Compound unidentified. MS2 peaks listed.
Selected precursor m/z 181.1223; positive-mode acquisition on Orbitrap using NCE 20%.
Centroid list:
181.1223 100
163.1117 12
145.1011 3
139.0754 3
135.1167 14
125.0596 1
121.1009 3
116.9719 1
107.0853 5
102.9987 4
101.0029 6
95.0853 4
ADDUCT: [M+H]+
FORMULA: C11H16O2
GROUPS: lactone
SMILES: CC1(C)CCCC2(C)OC(=O)C=C12
NAME: Dihydroactinidiolide
REPORTED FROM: Nicotiana tabacum, Vitis vinifera, Centipeda minima and 3 more
